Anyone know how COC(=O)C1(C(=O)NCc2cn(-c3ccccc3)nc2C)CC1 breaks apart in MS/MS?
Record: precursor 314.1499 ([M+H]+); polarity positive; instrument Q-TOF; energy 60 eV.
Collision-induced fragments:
major (over 30%): 77.039 103.055 104.051 130.065 143.070 144.081 171.092
moderate (5 to 30%): 91.054 95.013 115.055 116.056 118.065 127.054 128.050 129.058 155.061 156.068 157.076 159.092 169.077
Ion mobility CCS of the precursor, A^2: 180.5
